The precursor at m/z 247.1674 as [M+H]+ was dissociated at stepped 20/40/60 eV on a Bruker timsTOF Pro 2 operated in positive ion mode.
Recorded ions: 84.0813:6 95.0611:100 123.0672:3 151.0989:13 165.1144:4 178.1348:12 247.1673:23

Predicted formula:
C12H18N6
What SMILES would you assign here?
Cn1nccc1CN1CCCCC1c1nc[nH]n1
